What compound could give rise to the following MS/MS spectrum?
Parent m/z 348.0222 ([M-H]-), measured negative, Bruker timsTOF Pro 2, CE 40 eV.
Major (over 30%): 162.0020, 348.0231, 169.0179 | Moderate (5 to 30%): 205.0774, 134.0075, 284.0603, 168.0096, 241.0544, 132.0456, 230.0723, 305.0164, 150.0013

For [M-H]- the neutral molecule weighs 348.0222 + 1.0073 = 349.0295.
Taking C15H12ClN3O3S from the 119 candidates at 10 ppm (+2.0 ppm error, RDBE 11).
The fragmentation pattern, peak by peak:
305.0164 C14H10ClN2O2S-, loss of isocyanic acid (CHNO)
169.0179 C7H6ClN2O-, loss of C8H5NO2S
162.0020 C8H4NOS-, loss of C7H7ClN2O2
150.0013 C7H4NOS-, loss of C8H7ClN2O2
134.0075 C7H4NS-, loss of C8H7ClN2O3
Everything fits 2-chloro-4-(5-cyano-2-methylbenzenesulfonamido)benzamide, C15H12ClN3O3S, SMILES N#Cc1ccc(C)c(S(=O)(=O)Nc2ccc(C(N)=O)c(Cl)c2)c1.
